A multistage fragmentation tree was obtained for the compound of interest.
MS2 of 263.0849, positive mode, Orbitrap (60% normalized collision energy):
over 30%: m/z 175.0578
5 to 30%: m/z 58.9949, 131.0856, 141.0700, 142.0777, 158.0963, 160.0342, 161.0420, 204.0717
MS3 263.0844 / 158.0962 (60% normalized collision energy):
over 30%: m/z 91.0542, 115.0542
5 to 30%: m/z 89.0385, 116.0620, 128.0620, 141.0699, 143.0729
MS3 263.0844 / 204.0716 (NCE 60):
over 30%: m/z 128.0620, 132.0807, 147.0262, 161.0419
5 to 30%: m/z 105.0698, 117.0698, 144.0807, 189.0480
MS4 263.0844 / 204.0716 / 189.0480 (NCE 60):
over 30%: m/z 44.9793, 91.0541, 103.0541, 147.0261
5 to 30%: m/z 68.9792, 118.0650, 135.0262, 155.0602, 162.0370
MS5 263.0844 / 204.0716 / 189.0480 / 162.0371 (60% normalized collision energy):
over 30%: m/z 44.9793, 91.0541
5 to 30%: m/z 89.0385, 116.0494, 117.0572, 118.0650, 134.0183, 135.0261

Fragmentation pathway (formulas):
C13H15N2O2S+, minus C2H3O2 gives C11H12N2S+, minus CH3 gives C10H9N2S+, minus CHN gives C9H8NS+
- Precursor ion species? [M+H]+
- Which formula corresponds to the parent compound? C13H14N2O2S
- Which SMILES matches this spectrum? c1(-c2nc(N)sc2CC(=O)O)ccc(C)c(C)c1
